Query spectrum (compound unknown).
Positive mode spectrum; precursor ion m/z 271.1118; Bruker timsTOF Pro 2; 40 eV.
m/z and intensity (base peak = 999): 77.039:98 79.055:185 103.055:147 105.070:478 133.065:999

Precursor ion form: [M+H]+. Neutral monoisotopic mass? 270.1038. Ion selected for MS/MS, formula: C12H19N2O3S+. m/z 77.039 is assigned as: C6H5+. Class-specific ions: 77.039 = phenyl. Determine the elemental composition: C12H18N2O3S. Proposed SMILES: c1(C(=O)NCCNS(C)(=O)=O)ccc(CC)cc1.
